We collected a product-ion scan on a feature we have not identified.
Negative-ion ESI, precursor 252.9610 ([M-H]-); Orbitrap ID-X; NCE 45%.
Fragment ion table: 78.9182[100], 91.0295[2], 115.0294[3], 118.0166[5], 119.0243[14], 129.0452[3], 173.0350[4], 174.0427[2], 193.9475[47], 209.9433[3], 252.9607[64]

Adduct [M-H]- -> M = 252.9610 + 1.0073 = 253.9683 Da
Elemental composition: C9H7BrN2O2, -3.2 ppm, RDBE 7.
Major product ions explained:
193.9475 C7H3BrN2-, loss of C2H3O2
173.0350 C9H5N2O2-, loss of hydrogen bromide (BrH)
115.0294 C7H3N2-, loss of C2H3BrO2
78.9182 Br-, loss of C9H6N2O2; bromide
Substructures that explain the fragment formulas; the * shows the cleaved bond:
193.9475 *c1cc(Br)c2cn[nH]c2c1
173.0350 *c1cc(C(=O)OC)cc2[nH]ncc12
115.0294 *c1cc(*)c2cn[nH]c2c1
Identification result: methyl 4-bromo-1H-indazole-6-carboxylate (C9H7BrN2O2) with SMILES c1c(C(=O)OC)cc(Br)c2cn[nH]c12.
